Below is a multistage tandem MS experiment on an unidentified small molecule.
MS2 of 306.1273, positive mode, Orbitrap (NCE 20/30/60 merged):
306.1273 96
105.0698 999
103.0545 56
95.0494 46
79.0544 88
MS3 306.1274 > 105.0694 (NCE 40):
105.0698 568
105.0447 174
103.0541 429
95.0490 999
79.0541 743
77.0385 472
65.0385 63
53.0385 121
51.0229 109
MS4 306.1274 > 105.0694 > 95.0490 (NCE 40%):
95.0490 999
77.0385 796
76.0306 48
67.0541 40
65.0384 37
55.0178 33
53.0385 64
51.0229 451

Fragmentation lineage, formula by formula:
C15H20N3O2S+ -(C7H11N3O2S)-> C8H9+
What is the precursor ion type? [M+H]+
Composition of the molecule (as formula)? C15H19N3O2S
Structure, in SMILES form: Cc1ccccc1CSc1n[nH]c(=O)n1CC1CCCO1
